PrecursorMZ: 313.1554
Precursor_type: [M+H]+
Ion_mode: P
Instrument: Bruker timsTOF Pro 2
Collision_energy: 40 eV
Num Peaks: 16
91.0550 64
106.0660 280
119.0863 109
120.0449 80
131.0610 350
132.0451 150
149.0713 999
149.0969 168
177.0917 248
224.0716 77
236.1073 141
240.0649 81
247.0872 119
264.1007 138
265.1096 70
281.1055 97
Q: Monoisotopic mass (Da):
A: 312.1474
Q: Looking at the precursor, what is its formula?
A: C18H21N2O3+
Q: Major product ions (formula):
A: 177.0917 C11H13O2+, 149.0969 C10H13O+, 149.0713 C8H9N2O+, 131.0610 C8H7N2+, 106.0660 C7H8N+
Q: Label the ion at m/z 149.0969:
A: C10H13O+
Q: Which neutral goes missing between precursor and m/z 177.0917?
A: C7H8N2O
Q: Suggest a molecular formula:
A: C18H20N2O3
Q: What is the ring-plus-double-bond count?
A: 10
Q: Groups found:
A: amide; methoxy; aniline nitrogen; benzene ring
Q: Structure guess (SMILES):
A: COc1cc(CNc2cccc(C(N)=O)c2)c2c(c1)CC(C)O2
